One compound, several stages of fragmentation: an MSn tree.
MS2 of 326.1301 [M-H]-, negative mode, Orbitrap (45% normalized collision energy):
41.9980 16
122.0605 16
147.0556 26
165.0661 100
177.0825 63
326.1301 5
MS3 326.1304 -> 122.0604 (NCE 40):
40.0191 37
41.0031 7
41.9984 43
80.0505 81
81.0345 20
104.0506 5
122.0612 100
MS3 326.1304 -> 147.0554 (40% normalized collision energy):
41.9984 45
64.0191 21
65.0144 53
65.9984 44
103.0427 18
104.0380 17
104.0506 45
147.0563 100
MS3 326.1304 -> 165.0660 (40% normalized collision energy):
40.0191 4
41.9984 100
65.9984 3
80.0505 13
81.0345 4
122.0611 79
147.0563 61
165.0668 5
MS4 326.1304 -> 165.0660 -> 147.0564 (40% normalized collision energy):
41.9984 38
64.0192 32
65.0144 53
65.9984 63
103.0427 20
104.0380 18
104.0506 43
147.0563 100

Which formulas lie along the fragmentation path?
C18H17FN3O2- -(C11H9FN2O)-> C7H8NO-
C18H17FN3O2- -(C10H10FNO)-> C8H7N2O-
C18H17FN3O2- -(C10H8FN)-> C8H9N2O2- -(H2O)-> C8H7N2O-
Formula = C18H18FN3O2
Smiles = Cc1cc(C)c(C(=O)NCCc2c[nH]c3ccc(F)cc23)c(=O)[nH]1
